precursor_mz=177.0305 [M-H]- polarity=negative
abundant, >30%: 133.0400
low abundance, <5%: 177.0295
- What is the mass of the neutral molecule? 178.0378
- Which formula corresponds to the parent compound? C8H6N2O3
- SMILES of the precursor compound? c1(=O)[nH]c2cccc(C(=O)O)c2[nH]1
- Instrument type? Orbitrap ID-X
- Energy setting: 30% (normalized)
